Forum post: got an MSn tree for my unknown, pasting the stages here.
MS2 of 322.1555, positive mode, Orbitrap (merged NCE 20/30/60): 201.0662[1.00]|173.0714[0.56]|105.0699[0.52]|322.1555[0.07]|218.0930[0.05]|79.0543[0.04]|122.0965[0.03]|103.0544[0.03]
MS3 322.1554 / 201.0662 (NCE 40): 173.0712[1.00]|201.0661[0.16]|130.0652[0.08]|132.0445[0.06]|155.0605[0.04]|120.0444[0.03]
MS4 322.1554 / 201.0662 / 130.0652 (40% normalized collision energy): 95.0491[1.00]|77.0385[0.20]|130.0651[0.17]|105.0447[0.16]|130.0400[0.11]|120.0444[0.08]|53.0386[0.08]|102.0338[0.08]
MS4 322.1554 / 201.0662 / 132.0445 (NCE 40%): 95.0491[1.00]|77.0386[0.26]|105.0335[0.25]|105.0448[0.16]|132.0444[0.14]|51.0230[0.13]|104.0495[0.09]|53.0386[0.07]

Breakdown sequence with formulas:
C19H20N3O2+, minus C8H11N gives C11H9N2O2+, minus C2HNO2 gives C9H8N+
C19H20N3O2+, minus C8H11N gives C11H9N2O2+, minus C3H3NO gives C8H6NO+
By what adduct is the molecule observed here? [M+H]+. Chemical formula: C19H19N3O2. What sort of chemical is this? Diazanaphthalenes / Benzodiazines. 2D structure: CC(NC(=O)CCc1nc2ccccc2c(=O)[nH]1)c1ccccc1.
